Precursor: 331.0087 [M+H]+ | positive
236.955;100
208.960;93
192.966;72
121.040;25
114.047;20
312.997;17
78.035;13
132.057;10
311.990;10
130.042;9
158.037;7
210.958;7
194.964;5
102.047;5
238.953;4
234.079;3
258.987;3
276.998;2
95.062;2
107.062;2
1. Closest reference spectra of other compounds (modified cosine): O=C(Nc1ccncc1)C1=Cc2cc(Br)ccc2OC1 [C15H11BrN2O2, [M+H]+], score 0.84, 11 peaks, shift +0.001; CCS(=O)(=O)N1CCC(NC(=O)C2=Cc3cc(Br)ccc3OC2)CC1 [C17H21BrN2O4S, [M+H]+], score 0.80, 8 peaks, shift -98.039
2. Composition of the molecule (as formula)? C15H11BrN2O2
3. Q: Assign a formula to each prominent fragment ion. 312.997 C15H10BrN2O+, 236.955 C10H6BrO2+, 208.960 C9H6BrO+, 192.966 C9H6Br+, 132.057 C9H8O+, 121.040 C6H5N2O+, 114.047 C9H6+, 78.035 C5H4N+
4. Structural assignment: c1ccc(NC(=O)C2=Cc3cc(Br)ccc3OC2)nc1
5. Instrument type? Bruker timsTOF Pro 2
6. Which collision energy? 40 eV
7. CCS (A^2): 170.9
